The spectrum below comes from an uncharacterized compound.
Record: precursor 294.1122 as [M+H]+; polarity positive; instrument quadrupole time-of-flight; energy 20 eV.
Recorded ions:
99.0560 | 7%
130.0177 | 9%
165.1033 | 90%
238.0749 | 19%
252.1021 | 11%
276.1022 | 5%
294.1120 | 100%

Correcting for [M+H]+, the parent compound comes out at 294.1122 - 1.0073 = 293.1049 Da.
Of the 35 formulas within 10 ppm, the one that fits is C13H16ClN5O (+2.0 ppm, RDBE 8).
Fragment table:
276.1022 C13H15ClN5+, loss of water (H2O)
252.1021 C11H15ClN5+, loss of C2H2O
165.1033 C9H13N2O+, loss of C4H4ClN3
130.0177 C4H5ClN3+, loss of C9H12N2O
99.0560 C4H7N2O+, loss of C9H10ClN3
Interpreted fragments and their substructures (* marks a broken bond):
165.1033 *C1CCC(Cc2nnc(C)o2)C1
130.0177 *Nc1ncc(Cl)cn1
99.0560 *Cc1nnc(C)o1
These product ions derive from Cc1nnc(CC2CCC(Nc3ncc(Cl)cn3)C2)o1, molecular formula C13H16ClN5O.
